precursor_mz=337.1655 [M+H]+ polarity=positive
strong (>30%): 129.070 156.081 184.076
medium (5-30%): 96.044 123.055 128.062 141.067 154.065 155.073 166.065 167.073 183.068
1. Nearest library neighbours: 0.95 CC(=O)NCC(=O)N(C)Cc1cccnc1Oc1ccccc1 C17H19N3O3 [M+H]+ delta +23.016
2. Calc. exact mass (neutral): 336.1586
3. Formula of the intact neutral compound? C19H20N4O2
4. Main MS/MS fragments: 184.076 C12H10NO+; 183.068 C12H9NO+; 167.073 C12H9N+; 166.065 C12H8N+; 156.081 C11H10N+; 155.073 C11H9N+; 123.055 C6H7N2O+; 96.044 C5H6NO+
5. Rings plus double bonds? 12
6. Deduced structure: CCn1ccc(C(=O)N(C)Cc2cccnc2Oc2ccccc2)n1
7. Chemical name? 1-ETHYL-N-METHYL-N-[(2-PHENOXYPYRIDIN-3-YL)METHYL]-1H-PYRAZOLE-3-CARBOXAMIDE
8. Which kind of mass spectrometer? Orbitrap ID-X
9. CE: NCE 60%
